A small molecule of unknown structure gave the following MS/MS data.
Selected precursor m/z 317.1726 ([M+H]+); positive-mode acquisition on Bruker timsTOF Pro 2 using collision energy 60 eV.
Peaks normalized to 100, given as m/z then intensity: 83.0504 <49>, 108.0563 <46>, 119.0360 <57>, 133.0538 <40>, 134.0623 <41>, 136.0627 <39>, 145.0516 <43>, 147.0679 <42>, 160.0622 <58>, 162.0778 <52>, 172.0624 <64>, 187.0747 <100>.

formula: C15H20N6O2
groups: morpholine; pyrazole; pyrimidine
smiles: CC1CN(c2ncnc(-n3cccn3)c2N)CC2(CCOC2)O1
